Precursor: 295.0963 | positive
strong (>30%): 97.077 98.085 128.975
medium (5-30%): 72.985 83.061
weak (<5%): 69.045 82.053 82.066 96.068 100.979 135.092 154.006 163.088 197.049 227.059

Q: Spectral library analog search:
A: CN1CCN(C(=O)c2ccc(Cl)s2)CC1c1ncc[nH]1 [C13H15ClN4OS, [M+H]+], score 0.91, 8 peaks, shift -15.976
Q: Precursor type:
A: [M+H]+
Q: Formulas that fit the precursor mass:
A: C18H14O4 (-0.6 ppm), C8H18ClF3N4S (-0.9 ppm), C6H14F4N6OS (+1.5 ppm), C13H15ClN4O2 (+2.3 ppm); 47 CHNOPSFCl formulas within 10 ppm
Q: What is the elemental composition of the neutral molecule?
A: C13H15ClN4O2
Q: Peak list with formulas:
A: 128.975 C5H2ClO2+; 100.979 C4H2ClO+; 98.085 C5H10N2+; 97.077 C5H9N2+; 83.061 C4H7N2+; 72.985 C3H2Cl+; 69.045 C3H5N2+
Q: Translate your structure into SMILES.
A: CN1CCN(C(=O)c2ccc(Cl)o2)CC1c1ncc[nH]1
Q: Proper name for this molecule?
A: 4-(5-chlorofuran-2-carbonyl)-2-(1H-imidazol-2-yl)-1-methylpiperazine
Q: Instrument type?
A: Bruker timsTOF Pro 2
Q: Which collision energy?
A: 60 eV
Q: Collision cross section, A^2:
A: 163.7
